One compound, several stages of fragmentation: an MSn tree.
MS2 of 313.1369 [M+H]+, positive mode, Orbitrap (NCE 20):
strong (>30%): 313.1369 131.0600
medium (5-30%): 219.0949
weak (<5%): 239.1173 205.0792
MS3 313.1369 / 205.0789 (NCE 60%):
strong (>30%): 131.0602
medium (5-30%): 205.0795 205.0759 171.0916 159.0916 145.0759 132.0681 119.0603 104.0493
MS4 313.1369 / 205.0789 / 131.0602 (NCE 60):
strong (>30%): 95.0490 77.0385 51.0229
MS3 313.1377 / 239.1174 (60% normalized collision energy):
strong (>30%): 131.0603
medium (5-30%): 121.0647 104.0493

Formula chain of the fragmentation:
C18H21N2OS+, minus C7H8O gives C11H13N2S+, minus C3H6S gives C8H7N2+
Formula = C18H20N2OS
Smiles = Cc1cccc(OCCCSCc2nc3ccccc3[nH]2)c1
